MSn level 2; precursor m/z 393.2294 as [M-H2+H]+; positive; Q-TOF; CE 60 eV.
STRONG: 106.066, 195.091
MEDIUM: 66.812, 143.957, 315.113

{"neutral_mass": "394.2369", "candidate_formulas": "C23H30N4O2 (+2.3 ppm), C17H35ClN4O4 (+7.8 ppm), C23H35FO2S (+9.1 ppm); 46 CHNOPSFCl formulas within 10 ppm", "formula": "C23H30N4O2", "groups": "amide, benzene ring, imidazole", "smiles": "C1Cn2c(cnc2-c2ccccc2)CC1C(=O)NCC1(C(=O)N(C)C)CCCC1"}
